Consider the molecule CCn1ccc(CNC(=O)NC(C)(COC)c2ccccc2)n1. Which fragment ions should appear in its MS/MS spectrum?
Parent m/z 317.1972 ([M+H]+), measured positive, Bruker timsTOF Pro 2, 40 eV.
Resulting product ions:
| m/z | rel. int. |
|---|---|
| 81.046 | 13 |
| 91.055 | 4 |
| 109.077 | 100 |
| 115.055 | 10 |
| 117.071 | 26 |
| 126.104 | 2 |
| 149.097 | 13 |
